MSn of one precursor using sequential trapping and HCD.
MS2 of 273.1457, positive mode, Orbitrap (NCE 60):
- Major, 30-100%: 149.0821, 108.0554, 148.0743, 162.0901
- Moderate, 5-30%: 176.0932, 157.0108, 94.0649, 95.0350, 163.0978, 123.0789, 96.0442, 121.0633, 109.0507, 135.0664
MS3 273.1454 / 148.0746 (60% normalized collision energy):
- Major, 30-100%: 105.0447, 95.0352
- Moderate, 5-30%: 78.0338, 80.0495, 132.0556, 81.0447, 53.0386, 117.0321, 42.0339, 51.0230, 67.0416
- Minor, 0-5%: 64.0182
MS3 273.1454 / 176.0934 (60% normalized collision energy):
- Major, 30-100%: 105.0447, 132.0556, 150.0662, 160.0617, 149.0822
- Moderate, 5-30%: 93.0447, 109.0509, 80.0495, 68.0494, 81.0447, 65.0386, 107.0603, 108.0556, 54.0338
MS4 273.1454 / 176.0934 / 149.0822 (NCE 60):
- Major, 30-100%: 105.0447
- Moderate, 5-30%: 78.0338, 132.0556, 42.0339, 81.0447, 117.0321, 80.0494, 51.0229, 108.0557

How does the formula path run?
C13H17N6O+, minus C6H9N2O gives C7H8N4+
C13H17N6O+, minus C5H7NO gives C8H10N5+, minus CHN gives C7H9N4+
Adduct	[M+H]+
Formula	C13H16N6O
Smiles	Cc1cc(CN(C)c2c(C)c(C)nc3ncnn23)no1
